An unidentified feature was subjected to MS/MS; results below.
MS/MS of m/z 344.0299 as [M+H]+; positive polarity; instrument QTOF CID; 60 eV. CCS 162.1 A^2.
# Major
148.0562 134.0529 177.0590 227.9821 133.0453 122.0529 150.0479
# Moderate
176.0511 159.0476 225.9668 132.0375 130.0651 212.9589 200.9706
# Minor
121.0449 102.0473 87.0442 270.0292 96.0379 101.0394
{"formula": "C14H15BrFNO3", "smiles": "CC(C)(C(=O)O)C(=O)N1CCc2cc(F)cc(Br)c2C1"}
